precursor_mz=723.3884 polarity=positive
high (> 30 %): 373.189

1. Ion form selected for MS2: [2M+Na]+
2. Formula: C22H26N2O2
3. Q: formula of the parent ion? C44H52N4NaO4+
4. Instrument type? Bruker timsTOF Pro 2
5. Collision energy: 20 eV
6. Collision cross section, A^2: 252.1
